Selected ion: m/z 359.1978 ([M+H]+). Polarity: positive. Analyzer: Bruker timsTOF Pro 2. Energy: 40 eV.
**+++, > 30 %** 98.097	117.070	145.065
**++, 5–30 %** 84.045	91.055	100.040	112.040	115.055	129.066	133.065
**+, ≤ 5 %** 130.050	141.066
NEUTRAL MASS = 358.1893
PRECURSOR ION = C20H27N2O4+
DIAGNOSTIC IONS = 91.055 = benzyl/tropylium
FORMULA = C20H26N2O4
SMILES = O=C(O)C(CNC(=O)C1CC(=O)N(C2CCCC2)C1)Cc1ccccc1
